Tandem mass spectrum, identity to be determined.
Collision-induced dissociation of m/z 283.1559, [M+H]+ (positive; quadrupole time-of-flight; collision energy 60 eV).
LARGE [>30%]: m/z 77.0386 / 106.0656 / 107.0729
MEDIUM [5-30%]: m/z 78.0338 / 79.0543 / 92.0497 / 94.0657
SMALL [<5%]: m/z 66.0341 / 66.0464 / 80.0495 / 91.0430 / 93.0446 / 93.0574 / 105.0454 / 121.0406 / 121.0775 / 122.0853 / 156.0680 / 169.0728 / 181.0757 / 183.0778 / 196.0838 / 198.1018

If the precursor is [M+H]+, then M = 283.1559 - 1.0073 = 282.1486 Da.
Accurate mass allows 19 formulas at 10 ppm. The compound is C16H18N4O (+2.0 ppm, 10 rings plus double bonds).
Annotated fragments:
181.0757 C12H9N2+, loss of C4H10N2O
107.0729 C7H9N+, loss of C9H10N3O
106.0656 C7H8N+, loss of C9H11N3O
94.0657 C6H8N+, loss of C10H11N3O
93.0574 C6H7N+, loss of C10H12N3O
93.0446 C5H5N2+, loss of C11H14N2O
92.0497 C6H6N+, loss of C10H13N3O
78.0338 C5H4N+, loss of C11H15N3O
77.0386 C6H5+, loss of C10H14N4O
Annotated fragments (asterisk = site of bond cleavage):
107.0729 *Cc1ccc(C)nc1
106.0656 *Cc1ccc(C)nc1
94.0657 *c1ccc(C)nc1
93.0574 *c1ccc(C)nc1
Candidate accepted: C=CCNC(=O)c1ccc(NCc2ccc(C)nc2)nc1, C16H18N4O.
